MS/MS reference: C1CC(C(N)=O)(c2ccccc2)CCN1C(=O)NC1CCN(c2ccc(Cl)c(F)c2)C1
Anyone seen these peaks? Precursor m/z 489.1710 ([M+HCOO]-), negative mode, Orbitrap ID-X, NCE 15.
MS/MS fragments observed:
big peaks (>30%) | 44.998	203.119 [C12H15N2O-]	443.166 [C23H25ClFN4O2-]
mid-size peaks (5-30%) | 41.998 [CNO-]	489.172
small peaks (<5%) | 400.160 [C22H24ClFN3O-]
